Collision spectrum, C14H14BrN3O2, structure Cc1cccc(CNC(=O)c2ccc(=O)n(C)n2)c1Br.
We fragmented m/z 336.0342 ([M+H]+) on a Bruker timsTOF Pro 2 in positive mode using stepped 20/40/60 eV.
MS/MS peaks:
336.0353=999 182.9812=802 104.0627=155
103.0551=105 78.0471=40 111.0558=34
77.0399=32
CCS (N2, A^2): 174.9
